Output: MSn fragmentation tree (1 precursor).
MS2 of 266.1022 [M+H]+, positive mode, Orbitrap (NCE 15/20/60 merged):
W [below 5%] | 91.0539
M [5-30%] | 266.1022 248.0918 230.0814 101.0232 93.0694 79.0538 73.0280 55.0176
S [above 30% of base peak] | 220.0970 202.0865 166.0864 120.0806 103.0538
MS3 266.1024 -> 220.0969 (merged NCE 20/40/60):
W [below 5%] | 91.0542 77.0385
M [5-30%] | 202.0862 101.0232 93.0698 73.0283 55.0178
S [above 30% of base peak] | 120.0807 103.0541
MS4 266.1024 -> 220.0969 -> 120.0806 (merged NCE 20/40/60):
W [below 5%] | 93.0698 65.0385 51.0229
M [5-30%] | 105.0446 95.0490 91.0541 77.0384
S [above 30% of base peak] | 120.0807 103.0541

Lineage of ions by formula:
C13H16NO5+ -(CH2O2)-> C12H14NO3+ -(C4H4O3)-> C8H10N+
Chemical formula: C13H15NO5. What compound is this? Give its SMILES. O=C(O)CCC(=O)NC(Cc1ccccc1)C(=O)O. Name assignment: Succinic acid L-phenylalanine.
